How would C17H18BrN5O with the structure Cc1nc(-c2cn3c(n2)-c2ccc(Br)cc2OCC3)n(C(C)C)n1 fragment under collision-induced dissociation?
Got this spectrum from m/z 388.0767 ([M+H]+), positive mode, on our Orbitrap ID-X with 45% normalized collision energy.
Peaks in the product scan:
mass = [238.1080, 266.1035, 291.0129, 318.0244, 346.0295]
ab = [4, 7, 7, 3, 100]
assignment = ["C13H12N5+", "C14H12N5O+", "", "", "C14H13BrN5O+"]
